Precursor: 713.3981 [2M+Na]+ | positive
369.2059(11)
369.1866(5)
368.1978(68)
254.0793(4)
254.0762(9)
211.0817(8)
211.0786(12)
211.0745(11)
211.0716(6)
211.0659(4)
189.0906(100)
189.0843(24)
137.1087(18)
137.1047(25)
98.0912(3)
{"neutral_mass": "345.2052", "formula": "C19H27N3O3", "rdbe": "8", "groups": "methoxy; tertiary amine; urea; benzene ring; piperidine; furan", "smiles": "COc1ccc2oc(C(C)NC(=O)NC3CCN(C)CC3)c(C)c2c1", "instrument": "Bruker timsTOF Pro 2", "collision_energy": "60 eV", "ccs": "269.1"}
